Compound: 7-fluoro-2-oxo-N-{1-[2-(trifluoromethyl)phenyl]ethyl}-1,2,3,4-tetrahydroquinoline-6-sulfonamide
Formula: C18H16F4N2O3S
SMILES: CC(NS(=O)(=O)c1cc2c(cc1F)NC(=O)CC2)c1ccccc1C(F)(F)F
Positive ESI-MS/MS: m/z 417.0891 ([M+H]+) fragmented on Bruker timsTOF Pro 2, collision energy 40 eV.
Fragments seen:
> 30 %: m/z 245.040 417.090 [C18H17F4N2O3S+]
5–30 %: m/z 150.071 [C9H9FN+] 164.051 [C9H7FNO+] 165.059 180.045 203.029 [C7H8FN2O2S+] 227.029 [C9H8FN2O2S+] 247.036
Collision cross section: 192.0
